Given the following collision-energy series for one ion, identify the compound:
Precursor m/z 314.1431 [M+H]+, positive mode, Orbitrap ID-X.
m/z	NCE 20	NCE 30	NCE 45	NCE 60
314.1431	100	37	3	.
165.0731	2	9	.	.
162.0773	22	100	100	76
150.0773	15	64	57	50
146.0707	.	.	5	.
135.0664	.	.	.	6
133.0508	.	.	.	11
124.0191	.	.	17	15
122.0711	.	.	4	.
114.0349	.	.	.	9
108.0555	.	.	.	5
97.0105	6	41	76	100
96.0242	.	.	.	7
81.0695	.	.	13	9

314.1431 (C16H20N5S+) is most intense at low collision energy but is overtaken by 97.0105 (C5H5S+) at high collision energy.
Annotate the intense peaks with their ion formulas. 162.0773 C7H8N5+, 150.0773 C6H8N5+, 133.0508 C6H5N4+, 97.0105 C5H5S+, 81.0695 C6H9+. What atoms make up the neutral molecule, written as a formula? C16H19N5S. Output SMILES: Cn1cnc2c(NCC3(c4ccsc4)CCCC3)ncnc21.
